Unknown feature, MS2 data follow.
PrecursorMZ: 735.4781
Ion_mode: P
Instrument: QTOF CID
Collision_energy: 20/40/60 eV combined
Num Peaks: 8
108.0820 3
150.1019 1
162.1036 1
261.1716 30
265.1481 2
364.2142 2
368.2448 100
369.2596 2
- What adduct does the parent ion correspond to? [2M+H]+
- From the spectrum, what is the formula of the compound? C21H29N5O
- Give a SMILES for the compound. c1(C2CN(Cc3cncc(C)c3)CC2CNC(=O)C2(C)CC2)cncn1C
